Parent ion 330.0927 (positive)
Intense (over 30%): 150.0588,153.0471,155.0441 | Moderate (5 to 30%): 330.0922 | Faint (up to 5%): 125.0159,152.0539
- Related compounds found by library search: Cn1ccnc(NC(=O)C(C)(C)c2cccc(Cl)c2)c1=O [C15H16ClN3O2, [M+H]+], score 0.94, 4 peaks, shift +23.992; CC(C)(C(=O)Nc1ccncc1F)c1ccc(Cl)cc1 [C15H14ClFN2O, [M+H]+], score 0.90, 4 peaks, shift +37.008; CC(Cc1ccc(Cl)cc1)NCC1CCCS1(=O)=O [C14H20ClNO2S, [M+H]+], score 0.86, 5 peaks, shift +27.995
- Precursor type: [M+H]+
- Formula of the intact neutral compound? C15H20ClNO3S
- Can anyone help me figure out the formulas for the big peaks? 153.0471 C9H10Cl+, 150.0588 C5H12NO2S+
- What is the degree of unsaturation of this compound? 6
- Please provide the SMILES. O=S(=O)(CC)C1CN(C(=O)C(C)(C)c2cccc(Cl)c2)C1
- Instrument: Bruker timsTOF Pro 2
- Collision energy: 20 eV
- CCS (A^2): 174.3
